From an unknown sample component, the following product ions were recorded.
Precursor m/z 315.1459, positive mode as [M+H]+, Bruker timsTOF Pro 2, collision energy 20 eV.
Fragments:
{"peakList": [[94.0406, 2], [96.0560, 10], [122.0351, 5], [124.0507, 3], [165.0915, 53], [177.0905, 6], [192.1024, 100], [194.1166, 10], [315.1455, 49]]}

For [M+H]+ the neutral molecule weighs 315.1459 - 1.0073 = 314.1386.
Q: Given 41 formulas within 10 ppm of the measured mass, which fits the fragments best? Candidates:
C9H18N10OS +0.2 ppm, 100%
C13H19FN4O4 -1.3 ppm, 100%
C16H18N4O3 +2.3 ppm, 100%
C14H23N2O4P -2.9 ppm, 100%
Candidate C16H18N4O3 preferred (+2.3 ppm, RDBE 10); candidates such as C9H18N10OS achieve the same coverage only with more heteroatom kinds.
Proposed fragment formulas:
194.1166 C11H16NO2+, loss of C5H3N3O
192.1024 C11H14NO2+, loss of C5H5N3O
177.0905 C11H13O2+, loss of C5H6N4O
165.0915 C10H13O2+, loss of C6H6N4O
96.0560 C4H6N3+, loss of C12H13NO3
Proposed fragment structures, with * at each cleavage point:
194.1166 *N1CCc2cc(OC)c(OC)cc2C1
192.1024 *N1CCc2cc(OC)c(OC)cc2C1
177.0905 *CCc1cc(OC)c(OC)cc1C*
96.0560 *c1nccnc1N
It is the C16H18N4O3 compound drawn as COc1cc2c(cc1OC)CN(C(=O)c1nccnc1N)CC2.
